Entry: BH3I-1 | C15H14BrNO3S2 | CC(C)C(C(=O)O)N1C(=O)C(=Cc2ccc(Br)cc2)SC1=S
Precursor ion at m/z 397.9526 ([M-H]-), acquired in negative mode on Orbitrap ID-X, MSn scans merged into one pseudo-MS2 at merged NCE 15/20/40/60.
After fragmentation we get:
abundant (> 30 %) at m/z 41.998 [CNO-] / 57.975 [CNS-] / 142.033 [C6H8NOS-] / 353.961 [C14H13BrNOS2-].
less abundant (5–30 %) at m/z 78.918 [Br-] / 154.033 [C7H8NOS-] / 210.921 [C8H4BrS-] / 297.899 [C10H5BrNOS2-] / 309.989 [C13H13BrNOS-].
